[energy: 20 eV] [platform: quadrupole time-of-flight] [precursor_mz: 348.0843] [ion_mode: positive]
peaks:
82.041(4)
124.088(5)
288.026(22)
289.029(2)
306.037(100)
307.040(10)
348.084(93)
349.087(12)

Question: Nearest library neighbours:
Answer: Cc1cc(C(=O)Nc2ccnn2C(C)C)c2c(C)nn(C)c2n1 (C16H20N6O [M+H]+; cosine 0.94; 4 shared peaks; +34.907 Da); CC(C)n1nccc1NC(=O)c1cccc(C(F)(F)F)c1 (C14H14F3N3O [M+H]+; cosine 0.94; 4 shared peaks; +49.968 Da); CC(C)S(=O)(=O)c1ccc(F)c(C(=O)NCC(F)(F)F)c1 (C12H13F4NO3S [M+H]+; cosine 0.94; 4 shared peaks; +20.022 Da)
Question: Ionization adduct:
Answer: [M+H]+
Question: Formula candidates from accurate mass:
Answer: C13H13ClF3N5O (+2.7 ppm), C7H14F5N3O7 (+5.3 ppm), C12H14F5NO5 (-6.3 ppm), C16H9F4N5 (-6.9 ppm); 95 CHNOPSFCl formulas within 10 ppm
Question: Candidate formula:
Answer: C13H13ClF3N5O
Question: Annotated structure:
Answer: CC(C)n1ncnc1CNC(=O)c1ncc(C(F)(F)F)cc1Cl
